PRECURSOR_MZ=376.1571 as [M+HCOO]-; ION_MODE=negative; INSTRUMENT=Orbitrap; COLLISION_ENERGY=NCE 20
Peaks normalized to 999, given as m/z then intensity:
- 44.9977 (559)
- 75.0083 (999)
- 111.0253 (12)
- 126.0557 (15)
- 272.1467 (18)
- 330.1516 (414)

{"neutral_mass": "331.1584", "neutral_losses": "CH2O2 (formic acid from the adduct) to 330.1516", "formula": "C19H22FNO3", "rdbe": "9", "smiles": "CC(O)(CCc1ccccc1)CNC(=O)COc1ccc(F)cc1"}
